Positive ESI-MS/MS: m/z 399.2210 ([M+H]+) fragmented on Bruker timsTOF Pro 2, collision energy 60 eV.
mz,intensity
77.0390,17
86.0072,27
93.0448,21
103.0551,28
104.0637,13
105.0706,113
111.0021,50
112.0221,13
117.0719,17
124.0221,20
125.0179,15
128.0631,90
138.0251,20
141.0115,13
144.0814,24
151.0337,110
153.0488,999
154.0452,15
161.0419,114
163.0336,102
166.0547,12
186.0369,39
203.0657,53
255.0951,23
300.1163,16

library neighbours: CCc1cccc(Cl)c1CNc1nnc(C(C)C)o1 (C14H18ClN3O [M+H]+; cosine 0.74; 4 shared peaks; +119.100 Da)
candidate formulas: C22H30N4OS (-0.8 ppm), C17H25F3N8 (-4.3 ppm), C14H31FN6O4S (+6.5 ppm); 71 CHNOPSFCl formulas within 10 ppm
formula: C22H30N4OS
smiles: O=C(NCc1cccc(CN2CCCCCC2)c1)C1CCCN1c1nccs1
